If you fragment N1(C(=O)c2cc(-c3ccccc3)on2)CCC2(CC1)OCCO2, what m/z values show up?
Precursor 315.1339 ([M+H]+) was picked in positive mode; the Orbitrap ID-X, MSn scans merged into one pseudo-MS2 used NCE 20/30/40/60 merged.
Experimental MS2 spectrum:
83.0488 999 C5H7O+
127.0750 252 C7H11O2+
55.0541 105 C4H7+
190.0498 100 C10H8NO3+
315.1344 64 C17H19N2O4+
105.0334 61
45.0334 51 C2H5O+
189.0658 49 C10H9N2O2+
130.0650 29 C9H8N+
89.0385 22
95.0491 21 C6H7O+
116.0494 20 C8H6N+
